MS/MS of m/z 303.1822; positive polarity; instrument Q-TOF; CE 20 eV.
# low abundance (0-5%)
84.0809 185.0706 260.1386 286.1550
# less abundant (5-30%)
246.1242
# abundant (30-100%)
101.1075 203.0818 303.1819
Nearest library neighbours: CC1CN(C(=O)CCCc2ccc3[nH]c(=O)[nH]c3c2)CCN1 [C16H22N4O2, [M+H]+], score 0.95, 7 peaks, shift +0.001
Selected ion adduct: [M+H]+
Identify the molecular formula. C16H22N4O2
Structural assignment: CC1CNCCN1C(=O)CCCc1ccc2[nH]c(=O)[nH]c2c1
